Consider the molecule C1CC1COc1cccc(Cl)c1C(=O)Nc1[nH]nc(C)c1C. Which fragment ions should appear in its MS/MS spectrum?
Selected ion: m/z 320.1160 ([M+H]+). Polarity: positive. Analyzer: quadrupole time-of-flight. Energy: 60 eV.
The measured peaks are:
masses = np.array([112.087,95.061,124.087,154.990,99.000,97.064,110.072,111.079,96.056,138.066,166.134,184.088])
heights = np.array([100,26,24,11,10,10,5,4,3,3,3,3])
Ion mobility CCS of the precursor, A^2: 175.4
